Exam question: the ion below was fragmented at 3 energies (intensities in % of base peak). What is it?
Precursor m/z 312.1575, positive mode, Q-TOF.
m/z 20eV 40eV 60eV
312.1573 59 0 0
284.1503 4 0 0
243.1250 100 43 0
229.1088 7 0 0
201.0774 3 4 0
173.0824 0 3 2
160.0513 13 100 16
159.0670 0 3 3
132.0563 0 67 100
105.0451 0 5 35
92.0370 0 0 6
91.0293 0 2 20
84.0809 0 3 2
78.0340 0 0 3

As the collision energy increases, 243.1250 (C13H15N4O+) gives way to 132.0563 (C7H6N3+) as the dominant ion.
Adduct	[M+H]+
Fragments	243.1250 C13H15N4O+; 160.0513 C8H6N3O+; 132.0563 C7H6N3+; 105.0451 C6H5N2+; 91.0293 C5H3N2+
Formula	C15H17N7O
Smiles	C1CCC(Cn2ccnn2)N1C(=O)c1ccnc2[nH]c(C)nc12
Name	1-{[(2S)-1-{2-methyl-3H-imidazo[4,5-b]pyridine-7-carbonyl}pyrrolidin-2-yl]methyl}-1H-1,2,3-triazole
